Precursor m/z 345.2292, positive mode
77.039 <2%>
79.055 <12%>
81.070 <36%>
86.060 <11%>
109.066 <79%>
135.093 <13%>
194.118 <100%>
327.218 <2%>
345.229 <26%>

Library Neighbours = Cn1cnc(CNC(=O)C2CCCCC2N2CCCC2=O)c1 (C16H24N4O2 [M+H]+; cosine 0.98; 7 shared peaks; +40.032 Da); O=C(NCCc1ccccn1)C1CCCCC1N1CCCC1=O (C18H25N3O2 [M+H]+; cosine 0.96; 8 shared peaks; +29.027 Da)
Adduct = [M+H]+
Formula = C19H28N4O2
Precursor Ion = C19H29N4O2+
Rdbe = 8
Smiles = Cn1nc(CNC(=O)C2CCCCC2N2CCCC2=O)cc1C1CC1
Instrument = Bruker timsTOF Pro 2
Collision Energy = stepped 20/40/60 eV
Ccs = 182.2
